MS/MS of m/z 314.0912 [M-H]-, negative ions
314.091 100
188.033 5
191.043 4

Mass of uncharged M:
315.0983
Formulas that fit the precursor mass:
C11H20ClF2N3OS (+0.3 ppm), C17H12F3N3 (+0.5 ppm), C9H16F3N5O2S (+2.5 ppm); 22 CHNOPSFCl formulas within 5 ppm
Provide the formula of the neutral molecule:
C17H12F3N3
Report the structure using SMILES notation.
c1cc(Nc2cccc(C(F)(F)F)c2)nnc1-c1ccccc1
Which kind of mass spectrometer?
Orbitrap ID-X
Energy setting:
NCE 20
